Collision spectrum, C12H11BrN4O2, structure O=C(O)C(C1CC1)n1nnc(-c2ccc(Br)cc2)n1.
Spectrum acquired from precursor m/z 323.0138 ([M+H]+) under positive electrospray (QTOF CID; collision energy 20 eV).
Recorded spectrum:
* 71.0497 [0.034]
* 81.0340 [0.040]
* 99.0449 [0.305]
* 181.9604 [0.386]
* 182.9444 [0.022]
* 224.9777 [1.000]
* 276.9977 [0.577]
* 279.9975 [0.036]
* 305.0030 [0.065]
* 323.0146 [0.143]
Collision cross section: 168.4
